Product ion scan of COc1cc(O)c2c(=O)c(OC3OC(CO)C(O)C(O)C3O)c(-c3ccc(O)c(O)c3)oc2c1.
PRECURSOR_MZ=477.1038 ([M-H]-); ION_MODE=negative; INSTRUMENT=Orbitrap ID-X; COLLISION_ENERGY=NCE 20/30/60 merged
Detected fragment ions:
       m/e  rel. int.        Ion
================================
  109.0292          2    C6H5O2-
  121.0294          5
  165.0189         12
  227.0341          3
  243.0289          4   C13H7O5-
  254.0201          3   C14H6O5-
  255.0279          3   C14H7O5-
  269.0440          2   C15H9O5-
  271.0231         61   C14H7O6-
  285.0385          3   C15H9O6-
  299.0176        100   C15H7O7-
  300.0250          6   C15H8O7-
  314.0414         88  C16H10O7-
  315.0491         61  C16H11O7-
  477.1015         26 C22H21O12-
